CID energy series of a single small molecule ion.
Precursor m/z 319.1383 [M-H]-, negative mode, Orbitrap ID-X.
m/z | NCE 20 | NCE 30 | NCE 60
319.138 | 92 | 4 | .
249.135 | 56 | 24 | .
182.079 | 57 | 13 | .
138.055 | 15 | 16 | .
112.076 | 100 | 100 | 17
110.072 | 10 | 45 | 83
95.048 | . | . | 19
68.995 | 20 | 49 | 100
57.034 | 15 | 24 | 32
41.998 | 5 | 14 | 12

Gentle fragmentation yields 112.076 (C6H10NO-) as the main ion, while stronger fragmentation makes 68.995 (CF3-) the main ion.
For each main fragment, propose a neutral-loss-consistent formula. 249.135 C12H17N4O2-, 138.055 C7H8NO2-, 112.076 C6H10NO-, 110.072 C5H8N3-, 95.048 C4H5N3-, 68.995 CF3-, 57.034 C3H5O-, 41.998 CNO-
What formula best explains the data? C13H19F3N4O2
Can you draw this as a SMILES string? Cc1cc(NC(=O)N2CCCC(O)(C(F)(F)F)CC2)n(C)n1
